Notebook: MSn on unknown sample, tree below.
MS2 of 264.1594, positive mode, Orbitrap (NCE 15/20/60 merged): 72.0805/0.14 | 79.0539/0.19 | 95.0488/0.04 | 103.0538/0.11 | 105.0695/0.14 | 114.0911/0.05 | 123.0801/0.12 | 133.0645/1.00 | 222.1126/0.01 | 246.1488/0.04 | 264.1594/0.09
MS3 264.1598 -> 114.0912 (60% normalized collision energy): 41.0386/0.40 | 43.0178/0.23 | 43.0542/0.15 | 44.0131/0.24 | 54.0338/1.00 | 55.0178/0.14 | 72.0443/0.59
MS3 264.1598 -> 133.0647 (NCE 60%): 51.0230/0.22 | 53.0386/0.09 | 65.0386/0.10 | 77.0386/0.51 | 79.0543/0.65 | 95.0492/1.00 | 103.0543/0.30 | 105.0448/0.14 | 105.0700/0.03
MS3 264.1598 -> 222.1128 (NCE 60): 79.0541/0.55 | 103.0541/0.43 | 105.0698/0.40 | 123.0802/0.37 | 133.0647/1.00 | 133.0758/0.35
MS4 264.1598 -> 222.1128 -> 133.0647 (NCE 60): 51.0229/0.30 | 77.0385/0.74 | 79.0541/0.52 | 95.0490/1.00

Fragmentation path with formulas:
C15H22NO3+ -(C9H10O2)-> C6H12NO+
C15H22NO3+ -(C6H13NO2)-> C9H9O+
C15H22NO3+ -(C3H6)-> C12H16NO3+ -(C3H7NO2)-> C9H9O+
ADDUCT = [M+H]+
FORMULA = C15H21NO3
SMILES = C(C)c1ccc(C(=O)N(CCC(=O)O)C(C)C)cc1
